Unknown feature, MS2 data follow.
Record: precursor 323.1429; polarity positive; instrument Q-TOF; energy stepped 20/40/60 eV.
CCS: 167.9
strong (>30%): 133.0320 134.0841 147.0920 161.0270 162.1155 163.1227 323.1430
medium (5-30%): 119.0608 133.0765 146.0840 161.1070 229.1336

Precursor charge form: [M+H]+. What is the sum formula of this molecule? C16H22N2O3S. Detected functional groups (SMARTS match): amide; aniline nitrogen; benzene ring. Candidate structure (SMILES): C(C(=O)N1CCN(CC)c2ccccc21)C1CCS(=O)(=O)C1.
